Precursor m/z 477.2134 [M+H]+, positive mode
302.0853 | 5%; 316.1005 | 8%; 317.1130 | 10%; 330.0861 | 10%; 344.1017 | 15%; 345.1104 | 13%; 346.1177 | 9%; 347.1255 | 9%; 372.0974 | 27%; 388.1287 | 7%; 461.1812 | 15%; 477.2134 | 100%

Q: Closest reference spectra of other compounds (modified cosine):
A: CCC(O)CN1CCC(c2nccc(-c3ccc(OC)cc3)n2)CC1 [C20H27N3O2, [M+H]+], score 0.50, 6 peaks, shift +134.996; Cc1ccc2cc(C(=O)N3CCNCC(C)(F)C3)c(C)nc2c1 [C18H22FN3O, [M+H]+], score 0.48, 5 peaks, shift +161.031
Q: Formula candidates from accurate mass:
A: C26H28N4O5 (+0.3 ppm), C18H32N6O7S (+1.7 ppm), C19H25F5N8O (-2.2 ppm); 116 CHNOPSFCl formulas within 5 ppm
Q: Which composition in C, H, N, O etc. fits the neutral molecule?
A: C26H28N4O5
Q: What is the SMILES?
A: COCCCNC(=O)c1cc(-c2ccc(OC)c(OC)c2)nc2n[nH]c(-c3ccc(OC)cc3)c12
Q: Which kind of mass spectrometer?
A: Orbitrap ID-X
Q: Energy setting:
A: stepped or merged NCE 20/60
